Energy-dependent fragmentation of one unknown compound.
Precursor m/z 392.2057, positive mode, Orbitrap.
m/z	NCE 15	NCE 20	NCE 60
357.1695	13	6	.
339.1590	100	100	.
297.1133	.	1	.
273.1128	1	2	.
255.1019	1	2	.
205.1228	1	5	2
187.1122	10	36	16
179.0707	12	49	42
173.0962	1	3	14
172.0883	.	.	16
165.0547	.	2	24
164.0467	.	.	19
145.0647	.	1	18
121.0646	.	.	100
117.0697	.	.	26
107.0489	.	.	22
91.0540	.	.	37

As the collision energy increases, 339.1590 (C21H23O4+) gives way to 121.0646 (C8H9O+) as the dominant ion.
ADDUCT	[M+NH4]+
FRAGMENTS	357.1695 C21H25O5+; 339.1590 C21H23O4+; 187.1122 C13H15O+; 179.0707 C10H11O3+; 173.0962 C12H13O+; 172.0883 C12H12O+; 165.0547 C9H9O3+; 164.0467 C9H8O3+
FORMULA	C21H26O6
SMILES	COc1cc(CCc2ccc(OCC(O)C(C)(C)O)cc2)cc2c1OCO2
